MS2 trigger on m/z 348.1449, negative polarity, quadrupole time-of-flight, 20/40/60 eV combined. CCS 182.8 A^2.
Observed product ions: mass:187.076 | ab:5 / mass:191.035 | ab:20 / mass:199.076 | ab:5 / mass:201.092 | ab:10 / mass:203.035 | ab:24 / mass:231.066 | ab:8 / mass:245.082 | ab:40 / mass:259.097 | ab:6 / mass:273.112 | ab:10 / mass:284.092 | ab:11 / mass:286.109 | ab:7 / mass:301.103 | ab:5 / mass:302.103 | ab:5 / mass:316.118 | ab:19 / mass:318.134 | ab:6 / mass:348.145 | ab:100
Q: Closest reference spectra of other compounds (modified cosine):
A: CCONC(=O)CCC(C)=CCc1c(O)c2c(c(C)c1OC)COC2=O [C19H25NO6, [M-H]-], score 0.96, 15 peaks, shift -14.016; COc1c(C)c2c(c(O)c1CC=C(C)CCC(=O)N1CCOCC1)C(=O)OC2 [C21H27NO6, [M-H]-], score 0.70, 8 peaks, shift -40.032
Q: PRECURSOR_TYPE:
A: [M-H]-
Q: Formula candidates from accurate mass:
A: C18H23NO6 (-1.0 ppm), C9H22F3N7O2S (+4.0 ppm), C16H20FN5O3 (-8.1 ppm); 53 CHNOPSFCl formulas within 10 ppm
Q: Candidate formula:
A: C18H23NO6
Q: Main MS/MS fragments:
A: 316.118 C17H18NO5-, 286.109 C16H16NO4-, 284.092 C16H14NO4-, 273.112 C16H17O4-, 245.082 C14H13O4-, 231.066 C13H11O4-, 201.092 C13H13O2-, 191.035 C10H7O4-
Q: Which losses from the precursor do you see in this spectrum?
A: CH4O (methanol) to 316.118
Q: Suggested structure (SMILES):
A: CONC(=O)CCC(C)=CCc1c(O)c2c(c(C)c1OC)COC2=O
Q: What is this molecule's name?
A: 6-(4-hydroxy-6-methoxy-7-methyl-3-oxo-1,3-dihydro-2-benzofuran-5-yl)-N-methoxy-4-methylhex-4-enamide
